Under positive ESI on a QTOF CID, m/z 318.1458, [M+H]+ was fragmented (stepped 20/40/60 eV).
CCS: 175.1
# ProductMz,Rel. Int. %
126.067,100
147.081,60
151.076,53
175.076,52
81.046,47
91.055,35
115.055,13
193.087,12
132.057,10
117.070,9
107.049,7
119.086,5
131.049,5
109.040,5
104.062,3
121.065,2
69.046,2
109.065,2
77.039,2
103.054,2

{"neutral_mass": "317.1376", "formula": "C16H19N3O4", "rdbe": "9", "smiles": "COc1cccc(C(C)(CC(=O)O)NC(=O)Cn2cccn2)c1"}
